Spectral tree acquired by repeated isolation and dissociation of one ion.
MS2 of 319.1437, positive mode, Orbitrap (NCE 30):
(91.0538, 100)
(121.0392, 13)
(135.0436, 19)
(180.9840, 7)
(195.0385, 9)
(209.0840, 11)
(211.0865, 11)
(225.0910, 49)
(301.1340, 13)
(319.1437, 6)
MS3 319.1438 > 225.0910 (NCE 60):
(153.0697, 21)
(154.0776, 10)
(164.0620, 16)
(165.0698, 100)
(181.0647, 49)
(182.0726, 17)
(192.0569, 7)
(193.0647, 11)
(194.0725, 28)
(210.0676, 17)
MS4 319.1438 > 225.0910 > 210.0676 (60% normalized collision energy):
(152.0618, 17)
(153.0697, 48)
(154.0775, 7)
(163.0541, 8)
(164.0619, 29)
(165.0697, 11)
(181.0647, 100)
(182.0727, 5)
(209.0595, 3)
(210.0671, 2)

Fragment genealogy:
C20H19N2O2+ -(C5H6N2)-> C15H13O2+ -(CH3)-> C14H10O2+
{"adduct": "[M+H]+", "formula": "C20H18N2O2", "smiles": "COc1cccc(C(=O)N(Cc2ccccc2)c2ccccn2)c1"}
